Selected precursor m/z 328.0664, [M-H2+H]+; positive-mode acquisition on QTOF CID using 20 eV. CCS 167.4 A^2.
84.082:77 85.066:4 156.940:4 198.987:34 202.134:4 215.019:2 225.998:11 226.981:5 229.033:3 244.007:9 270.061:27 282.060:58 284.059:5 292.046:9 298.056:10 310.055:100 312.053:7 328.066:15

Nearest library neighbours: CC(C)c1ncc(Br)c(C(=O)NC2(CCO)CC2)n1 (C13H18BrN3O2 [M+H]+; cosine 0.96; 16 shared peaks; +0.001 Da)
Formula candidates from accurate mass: C12H13F2N5O2S (-3.1 ppm), C10H12F5N5S (+4.3 ppm), C14H16FNO5S (+4.4 ppm), C7H16F4N3O5P (-4.9 ppm), C9H14F3N5O3S (-6.6 ppm); 71 CHNOPSFCl formulas within 10 ppm
Best-fit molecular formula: C14H16FNO5S
Neutral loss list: H2O (water) to 310.055; CH2O (formaldehyde) to 298.056; CH2O2 (formic acid (or H2O + CO)) to 282.060
Please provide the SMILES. Cc1c(S(=O)(=O)NC(C(=O)O)C(C)C)oc2ccc(F)cc12
Identified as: (2R)-2-(5-fluoro-3-methyl-1-benzofuran-2-sulfonamido)-3-methylbutanoic acid
